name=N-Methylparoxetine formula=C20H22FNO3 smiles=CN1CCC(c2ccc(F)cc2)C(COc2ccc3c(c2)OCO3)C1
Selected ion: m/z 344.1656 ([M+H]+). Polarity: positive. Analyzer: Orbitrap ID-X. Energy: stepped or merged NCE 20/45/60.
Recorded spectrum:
> (44.049,53)
> (58.065,57)
> (70.065,54)
> (84.080,571)
> (109.044,40)
> (135.060,24)
> (151.039,63)
> (192.118,37)
> (206.134,92)
> (344.165,999)
